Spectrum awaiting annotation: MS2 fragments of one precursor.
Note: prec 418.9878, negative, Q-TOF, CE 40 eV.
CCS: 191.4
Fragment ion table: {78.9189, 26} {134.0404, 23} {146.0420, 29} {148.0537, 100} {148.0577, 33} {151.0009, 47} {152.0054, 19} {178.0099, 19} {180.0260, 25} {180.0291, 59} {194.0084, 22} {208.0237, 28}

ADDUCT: [M-H]-
FORMULA: C18H14BrFN2O2S
SMILES: Cc1cc(NC(=O)Cn2c(-c3ccc(F)cc3)csc2=O)ccc1Br
NAME: N-(4-bromo-3-methylphenyl)-2-[4-(4-fluorophenyl)-2-oxo-2,3-dihydro-1,3-thiazol-3-yl]acetamide
